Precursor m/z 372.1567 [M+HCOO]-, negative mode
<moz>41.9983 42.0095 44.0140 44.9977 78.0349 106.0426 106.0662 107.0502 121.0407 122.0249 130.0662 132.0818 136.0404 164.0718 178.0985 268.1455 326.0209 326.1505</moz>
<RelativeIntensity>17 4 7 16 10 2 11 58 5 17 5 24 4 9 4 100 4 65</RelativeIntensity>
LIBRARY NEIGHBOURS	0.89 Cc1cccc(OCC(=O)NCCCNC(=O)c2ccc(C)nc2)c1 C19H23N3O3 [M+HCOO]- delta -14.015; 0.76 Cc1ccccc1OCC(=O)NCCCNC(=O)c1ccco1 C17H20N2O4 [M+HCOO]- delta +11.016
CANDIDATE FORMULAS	C18H21N3O3 (+0.6 ppm), C14H25F3NO2P (+3.0 ppm), C13H21F4N3O2 (+4.6 ppm), C13H30ClN3S2 (+4.7 ppm); 19 CHNOPSFCl formulas within 5 ppm
FORMULA	C18H21N3O3
PRECURSOR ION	C19H22N3O5-
FRAGMENTS	326.1505 C18H20N3O3-; 268.1455 C16H18N3O-; 132.0818 C9H10N-; 122.0249 C6H4NO2-; 107.0502 C7H7O-
RDBE	10
GROUPS	amide; benzene ring; pyridine
SMILES	Cc1ccc(OCC(=O)NCCCNC(=O)c2cccnc2)cc1
INSTRUMENT	Orbitrap ID-X, MSn scans merged into one pseudo-MS2
COLLISION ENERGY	NCE 15/20/40/60 merged
